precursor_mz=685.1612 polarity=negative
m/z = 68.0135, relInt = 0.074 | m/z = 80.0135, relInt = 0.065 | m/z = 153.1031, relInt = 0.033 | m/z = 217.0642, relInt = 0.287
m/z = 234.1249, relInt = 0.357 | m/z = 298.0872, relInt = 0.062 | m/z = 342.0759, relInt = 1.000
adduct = [2M-H]-
neutral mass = 343.0838
formula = C13H17N3O6S
fragments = 217.0642 C8H13N2O3S-; 80.0135 C4H2NO-; 68.0135 C3H2NO-
smiles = O=C(O)C1(C(=O)N2CCN(S(=O)(=O)Cc3ccon3)CC2)CC1
name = 1-{4-[(1,2-oxazol-3-yl)methanesulfonyl]piperazine-1-carbonyl}cyclopropane-1-carboxylic acid
instrument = Bruker timsTOF Pro 2
collision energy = 40 eV
ccs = 240.7
